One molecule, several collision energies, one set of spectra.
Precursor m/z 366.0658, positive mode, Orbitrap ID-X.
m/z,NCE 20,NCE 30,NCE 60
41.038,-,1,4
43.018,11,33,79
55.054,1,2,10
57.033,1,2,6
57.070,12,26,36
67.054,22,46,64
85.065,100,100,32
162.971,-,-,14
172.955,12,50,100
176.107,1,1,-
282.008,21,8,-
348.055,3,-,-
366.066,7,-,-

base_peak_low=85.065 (C5H9O+); base_peak_high=172.955 (C7H3Cl2O+)
Question: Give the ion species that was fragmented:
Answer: [M+H]+
Question: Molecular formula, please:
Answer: C18H17Cl2NO3
Question: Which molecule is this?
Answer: 3,5-dichloro-N-[2-(tetrahydro-2-furanylmethoxy)phenyl]benzamide
Question: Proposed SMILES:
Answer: O=C(Nc1ccccc1OCC1CCCO1)c1cc(Cl)cc(Cl)c1
